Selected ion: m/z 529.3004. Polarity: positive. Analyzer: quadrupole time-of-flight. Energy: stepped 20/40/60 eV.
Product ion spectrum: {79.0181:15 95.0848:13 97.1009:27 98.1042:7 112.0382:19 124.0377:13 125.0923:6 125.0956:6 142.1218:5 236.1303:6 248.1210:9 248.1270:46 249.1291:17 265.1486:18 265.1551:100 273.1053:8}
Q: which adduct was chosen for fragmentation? [2M+H]+
Formula: C14H20N2O3
Write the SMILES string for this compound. NC(=O)c1ccc(CNC(=O)C2CCCCCC2)o1
Identity: 5-[(cycloheptylformamido)methyl]furan-2-carboxamide
